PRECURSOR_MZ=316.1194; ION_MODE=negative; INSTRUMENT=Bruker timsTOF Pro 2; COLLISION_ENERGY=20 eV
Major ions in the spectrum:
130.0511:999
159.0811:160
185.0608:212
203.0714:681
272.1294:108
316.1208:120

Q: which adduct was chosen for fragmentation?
[M-H]-
What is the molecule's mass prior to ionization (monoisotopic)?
317.1263
Interpreted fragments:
272.1294 C16H18NO3-, 185.0608 C12H9O2-, 159.0811 C11H11O-, 130.0511 C5H8NO3-
Which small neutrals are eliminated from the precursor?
CO2 (carbon dioxide) to 272.1294
Candidate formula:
C17H19NO5
Anyone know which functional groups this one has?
carboxylic acid; amide; benzene ring; morpholine; furan
Which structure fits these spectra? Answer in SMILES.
Cc1ccc2c(CC(=O)N3CCOCC3C(=O)O)coc2c1C
